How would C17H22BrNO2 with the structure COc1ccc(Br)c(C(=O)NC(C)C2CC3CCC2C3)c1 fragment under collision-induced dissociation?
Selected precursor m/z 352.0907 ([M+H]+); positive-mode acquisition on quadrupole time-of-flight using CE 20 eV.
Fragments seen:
strong (>30%): 352.091 [C17H23BrNO2+] 229.982 [C8H9BrNO2+]
medium (5-30%): 123.117 [C9H15+]
weak (<5%): 81.071 [C6H9+] 186.976 [C7H8BrO+]
Collision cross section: 174.2
